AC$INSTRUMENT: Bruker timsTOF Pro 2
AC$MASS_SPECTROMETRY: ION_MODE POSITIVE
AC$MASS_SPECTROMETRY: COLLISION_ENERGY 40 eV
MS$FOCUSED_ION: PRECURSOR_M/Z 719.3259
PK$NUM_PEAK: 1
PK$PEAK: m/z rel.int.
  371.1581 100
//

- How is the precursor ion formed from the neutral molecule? [2M+Na]+
- Which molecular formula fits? C18H24N2O5
- Identify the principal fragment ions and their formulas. 371.1581 C18H24N2NaO5+
